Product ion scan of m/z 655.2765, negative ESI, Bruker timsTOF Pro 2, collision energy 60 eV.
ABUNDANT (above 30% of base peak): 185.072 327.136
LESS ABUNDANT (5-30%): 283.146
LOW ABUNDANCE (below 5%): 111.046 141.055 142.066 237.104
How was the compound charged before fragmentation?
[2M-H]-
Chemical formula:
C18H20N2O4
Total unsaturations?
10
Report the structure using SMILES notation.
Cc1ccc2cc(C(=O)NC3(CC(=O)O)CCOCC3)ccc2n1
